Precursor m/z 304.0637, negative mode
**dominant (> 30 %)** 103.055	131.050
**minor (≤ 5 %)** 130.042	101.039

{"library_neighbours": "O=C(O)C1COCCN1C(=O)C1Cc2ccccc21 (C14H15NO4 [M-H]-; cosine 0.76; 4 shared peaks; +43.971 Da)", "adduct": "[M-H]-", "candidate_formulas": "C8H12FN7O3S (+1.1 ppm), C15H15NO4S (-3.9 ppm), C10H13ClFN5O3 (+6.2 ppm); 54 CHNOPSFCl formulas within 10 ppm", "formula": "C15H15NO4S", "fragments": "131.050 C9H7O-; 130.042 C9H6O-; 103.055 C8H7-", "smiles": "Cc1c(C(=O)NC2(C(=O)O)CCSC2)oc2ccccc12", "name": "3-(3-methyl-1-benzofuran-2-amido)thiolane-3-carboxylic acid", "instrument": "Bruker timsTOF Pro 2", "collision_energy": "60 eV", "ccs": "185.9"}
